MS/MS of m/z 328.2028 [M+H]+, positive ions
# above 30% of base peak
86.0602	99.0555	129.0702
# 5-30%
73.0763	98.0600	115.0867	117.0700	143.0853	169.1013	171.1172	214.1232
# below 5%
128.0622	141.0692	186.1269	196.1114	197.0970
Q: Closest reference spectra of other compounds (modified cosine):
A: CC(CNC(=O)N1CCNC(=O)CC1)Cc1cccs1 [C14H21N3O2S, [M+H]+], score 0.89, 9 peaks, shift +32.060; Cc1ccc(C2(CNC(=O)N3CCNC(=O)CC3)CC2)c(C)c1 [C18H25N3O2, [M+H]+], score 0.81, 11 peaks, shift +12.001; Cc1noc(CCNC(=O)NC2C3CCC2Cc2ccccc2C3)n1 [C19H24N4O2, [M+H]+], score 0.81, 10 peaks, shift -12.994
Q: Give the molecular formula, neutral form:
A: C19H25N3O2
Q: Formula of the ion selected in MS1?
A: C19H26N3O2+
Q: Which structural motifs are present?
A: lactam; urea; benzene ring
Q: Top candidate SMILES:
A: O=C1CCN(C(=O)NCC2CC23CCCc2ccccc23)CCN1
Q: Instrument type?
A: Bruker timsTOF Pro 2
Q: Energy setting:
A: 40 eV
Q: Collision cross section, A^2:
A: 175.1
